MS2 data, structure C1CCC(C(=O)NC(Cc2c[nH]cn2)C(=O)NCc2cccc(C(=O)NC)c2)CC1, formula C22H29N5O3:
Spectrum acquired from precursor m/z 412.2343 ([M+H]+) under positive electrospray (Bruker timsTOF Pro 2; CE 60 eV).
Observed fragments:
[110.072, 100%] <C5H8N3+>
[83.061, 14%] <C4H7N2+>
[93.045, 12%] <C5H5N2+>
[83.086, 10%] <C6H11+>
[95.061, 6%] <C5H7N2+>
[148.076, 2%] <C9H10NO+>
CCS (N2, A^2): 199.8
